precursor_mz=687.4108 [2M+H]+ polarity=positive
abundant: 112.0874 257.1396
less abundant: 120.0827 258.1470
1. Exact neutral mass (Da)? 343.2008
2. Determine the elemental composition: C18H25N5O2
3. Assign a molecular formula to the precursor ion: C36H51N10O4+
4. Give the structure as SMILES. CCn1cc(NC(=O)NCc2ccc(CN3CCOCC3)cc2)cn1
5. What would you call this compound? 3-(1-ethyl-1H-pyrazol-4-yl)-1-({4-[(morpholin-4-yl)methyl]phenyl}methyl)urea
6. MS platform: Bruker timsTOF Pro 2
7. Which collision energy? 60 eV
8. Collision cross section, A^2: 259.2
